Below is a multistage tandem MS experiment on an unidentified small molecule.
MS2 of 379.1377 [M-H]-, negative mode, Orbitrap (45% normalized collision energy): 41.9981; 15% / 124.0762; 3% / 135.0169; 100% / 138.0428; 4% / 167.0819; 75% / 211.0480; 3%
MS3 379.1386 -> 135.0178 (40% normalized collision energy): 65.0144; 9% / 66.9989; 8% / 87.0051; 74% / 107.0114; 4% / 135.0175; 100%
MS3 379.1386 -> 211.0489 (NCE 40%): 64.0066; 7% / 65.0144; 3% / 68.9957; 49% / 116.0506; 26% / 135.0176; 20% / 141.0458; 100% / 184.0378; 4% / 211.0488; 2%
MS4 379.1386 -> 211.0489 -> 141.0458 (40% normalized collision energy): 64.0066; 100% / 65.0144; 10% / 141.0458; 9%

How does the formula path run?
C18H18F3N4O2- -(C14H16N2O2)-> C4H2F3N2-
C18H18F3N4O2- -(C8H12N2O2)-> C10H6F3N2- -(CHF3)-> C9H5N2-
Molecular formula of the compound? C18H19F3N4O2
Propose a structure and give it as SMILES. CNC(=O)C1(NC(=O)c2cccc(-n3nccc3C(F)(F)F)c2)CCCC1
